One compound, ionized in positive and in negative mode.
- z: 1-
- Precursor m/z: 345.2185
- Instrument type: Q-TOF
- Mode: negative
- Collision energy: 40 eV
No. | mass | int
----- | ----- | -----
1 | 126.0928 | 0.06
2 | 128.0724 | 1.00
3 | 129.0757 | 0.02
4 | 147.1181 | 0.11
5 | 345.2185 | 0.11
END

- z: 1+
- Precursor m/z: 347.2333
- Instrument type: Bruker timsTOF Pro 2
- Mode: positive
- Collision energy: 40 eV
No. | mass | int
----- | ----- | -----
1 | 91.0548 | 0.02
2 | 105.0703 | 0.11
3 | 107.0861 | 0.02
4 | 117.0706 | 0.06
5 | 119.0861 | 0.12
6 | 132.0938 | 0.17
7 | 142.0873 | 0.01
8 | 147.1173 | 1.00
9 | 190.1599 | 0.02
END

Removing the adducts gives 346.2258 from 345.2185 as [M-H]-, 346.2260 from 347.2333 as [M+H]+.
FORMULA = C20H30N2O3
FRAGMENTS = from the [M-H]- precursor, 147.1181 C11H15-; 128.0724 C6H10NO2-; 126.0928 C7H12NO-
SMILES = CN(CC(=O)N1CCC(C(=O)O)CC1)Cc1ccc(C(C)(C)C)cc1
